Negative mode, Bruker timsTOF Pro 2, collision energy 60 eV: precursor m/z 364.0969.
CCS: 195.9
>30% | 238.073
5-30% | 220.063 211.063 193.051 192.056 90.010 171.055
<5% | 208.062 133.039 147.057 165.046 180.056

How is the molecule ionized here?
[M-H]-
MONOISOTOPIC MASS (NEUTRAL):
365.1043
Give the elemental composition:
C19H16ClN5O
Key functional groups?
alcohol, aniline nitrogen, benzene ring, pyrazole, pyrimidine, aryl chloride
In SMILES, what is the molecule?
c1ccc(Cn2ncc3c(Nc4cccc(CO)c4)ncnc32)cc1Cl
Proposed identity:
[3-({1-[(3-chlorophenyl)methyl]-1H-pyrazolo[3,4-d]pyrimidin-4-yl}amino)phenyl]methanol
